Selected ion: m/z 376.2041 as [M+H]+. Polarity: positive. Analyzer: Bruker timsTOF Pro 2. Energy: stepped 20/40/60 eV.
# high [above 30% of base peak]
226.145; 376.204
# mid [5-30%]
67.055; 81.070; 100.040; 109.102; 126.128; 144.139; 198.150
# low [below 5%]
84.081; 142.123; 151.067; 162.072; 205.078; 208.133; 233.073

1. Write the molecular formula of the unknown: C20H26FN3O3
2. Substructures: amide, alcohol, benzene ring, piperidine, aryl fluoride
3. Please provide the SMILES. CCC1(CO)CCN(C(=O)CCc2nc(-c3ccc(F)c(C)c3)no2)CC1
